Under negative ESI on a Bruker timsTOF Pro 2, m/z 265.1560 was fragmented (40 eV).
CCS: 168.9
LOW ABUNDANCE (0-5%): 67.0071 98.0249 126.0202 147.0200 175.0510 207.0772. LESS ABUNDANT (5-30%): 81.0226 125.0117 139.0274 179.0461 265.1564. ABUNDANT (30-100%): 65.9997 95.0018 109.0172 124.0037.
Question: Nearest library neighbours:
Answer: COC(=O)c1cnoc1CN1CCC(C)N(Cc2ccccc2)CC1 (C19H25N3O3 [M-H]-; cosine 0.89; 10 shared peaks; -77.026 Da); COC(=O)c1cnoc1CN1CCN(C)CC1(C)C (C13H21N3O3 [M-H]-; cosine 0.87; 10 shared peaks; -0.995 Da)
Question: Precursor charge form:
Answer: [M-H]-
Question: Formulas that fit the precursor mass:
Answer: C14H22N2O3 (+0.9 ppm), C14H25ClF2 (+7.5 ppm), C14H22F4 (-9.3 ppm); 12 CHNOPSFCl formulas within 10 ppm
Question: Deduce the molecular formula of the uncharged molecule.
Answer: C14H22N2O3
Question: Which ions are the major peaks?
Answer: 124.0037 C5H2NO3-, 109.0172 C5H3NO2-, 95.0018 C4HNO2-, 81.0226 C4H3NO-, 65.9997 C3NO-
Question: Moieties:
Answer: ester; methoxy; tertiary amine; pyrrolidine
Question: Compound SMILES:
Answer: COC(=O)c1cnoc1CN1CCCC1C(C)(C)C
